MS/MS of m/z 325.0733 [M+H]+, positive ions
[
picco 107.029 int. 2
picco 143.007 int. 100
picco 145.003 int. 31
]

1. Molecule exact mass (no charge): 324.0653
2. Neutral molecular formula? C13H13ClF4N2O
3. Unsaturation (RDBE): 6
4. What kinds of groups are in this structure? amide, tertiary amine, benzene ring, pyrrolidine, trifluoromethyl, aryl fluoride, aryl chloride
5. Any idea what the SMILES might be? c1cc(CN2CC(C(N)=O)C(C(F)(F)F)C2)c(F)cc1Cl
6. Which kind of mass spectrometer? Bruker timsTOF Pro 2
7. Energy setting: 40 eV
8. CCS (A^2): 163.8
